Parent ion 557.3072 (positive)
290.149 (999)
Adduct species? [2M+Na]+. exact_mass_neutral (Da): 267.1583. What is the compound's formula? C13H21N3O3. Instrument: Bruker timsTOF Pro 2. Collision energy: 40 eV. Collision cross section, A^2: 247.0.
